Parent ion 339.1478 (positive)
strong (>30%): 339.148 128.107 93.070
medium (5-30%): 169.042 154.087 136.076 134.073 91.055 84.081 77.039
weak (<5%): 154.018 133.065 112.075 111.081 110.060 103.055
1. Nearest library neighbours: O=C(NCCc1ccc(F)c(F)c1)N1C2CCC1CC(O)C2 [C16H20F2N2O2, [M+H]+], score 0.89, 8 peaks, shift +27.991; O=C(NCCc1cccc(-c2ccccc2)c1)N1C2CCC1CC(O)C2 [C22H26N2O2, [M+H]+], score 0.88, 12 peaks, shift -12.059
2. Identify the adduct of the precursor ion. [M+H]+
3. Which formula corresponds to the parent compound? C17H23ClN2O3
4. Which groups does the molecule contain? alcohol, methoxy, urea, benzene ring, piperidine, pyrrolidine, aryl chloride
5. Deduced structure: COc1ccc(CCNC(=O)N2C3CCC2CC(O)C3)c(Cl)c1
6. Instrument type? Bruker timsTOF Pro 2
7. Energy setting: stepped 20/40/60 eV
8. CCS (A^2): 176.0
